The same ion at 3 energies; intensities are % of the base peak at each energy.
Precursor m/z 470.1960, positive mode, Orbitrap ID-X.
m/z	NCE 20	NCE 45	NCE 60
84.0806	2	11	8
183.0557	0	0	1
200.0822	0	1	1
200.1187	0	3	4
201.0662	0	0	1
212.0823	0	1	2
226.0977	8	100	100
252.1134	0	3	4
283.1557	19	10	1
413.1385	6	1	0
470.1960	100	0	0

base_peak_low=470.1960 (C24H29ClN5O3+); base_peak_high=226.0977 (C13H12N3O+)
adduct: [M+H]+
fragments: 283.1557 C16H19N4O+; 226.0977 C13H12N3O+; 84.0806 C5H10N+
formula: C24H28ClN5O3
smiles: COc1cc(OC)c(NC(=O)Nc2ccc3nc(N4CCN(C)CC4)cc(C)c3c2)cc1Cl
name: 1-(5-chloro-2,4-dimethoxyphenyl)-3-[4-methyl-2-(4-methylpiperazin-1-yl)quinolin-6-yl]urea
